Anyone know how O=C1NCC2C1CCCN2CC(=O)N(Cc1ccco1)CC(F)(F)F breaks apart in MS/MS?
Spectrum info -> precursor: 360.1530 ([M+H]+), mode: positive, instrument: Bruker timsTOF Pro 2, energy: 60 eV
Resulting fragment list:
# Tall
81.034
# Medium
96.081,110.096,124.075,153.102
# Short
79.055,110.060
